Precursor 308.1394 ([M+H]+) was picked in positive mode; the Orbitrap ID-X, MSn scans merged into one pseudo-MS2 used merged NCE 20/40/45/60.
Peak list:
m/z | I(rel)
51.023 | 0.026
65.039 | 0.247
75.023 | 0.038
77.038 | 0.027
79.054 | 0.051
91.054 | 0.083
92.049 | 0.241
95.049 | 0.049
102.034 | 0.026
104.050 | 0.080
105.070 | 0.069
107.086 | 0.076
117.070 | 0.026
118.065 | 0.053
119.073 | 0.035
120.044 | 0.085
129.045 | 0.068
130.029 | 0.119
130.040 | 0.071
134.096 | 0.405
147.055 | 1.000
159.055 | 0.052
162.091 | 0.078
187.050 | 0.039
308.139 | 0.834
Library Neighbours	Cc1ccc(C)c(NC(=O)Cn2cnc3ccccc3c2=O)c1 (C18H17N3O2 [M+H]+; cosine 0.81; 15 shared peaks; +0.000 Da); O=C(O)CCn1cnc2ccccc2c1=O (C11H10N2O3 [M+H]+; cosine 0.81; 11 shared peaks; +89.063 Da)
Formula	C18H17N3O2
Fragments	147.055 C8H7N2O+, 134.096 C9H12N+, 130.029 C8H4NO+
Groups	amide, benzene ring, pyrimidine
Smiles	Cc1cc(C)cc(NC(=O)Cn2cnc3ccccc3c2=O)c1
Name	N-(3,5-dimethylphenyl)-2-(4-oxo-3(4H)-quinazolinyl)acetamide
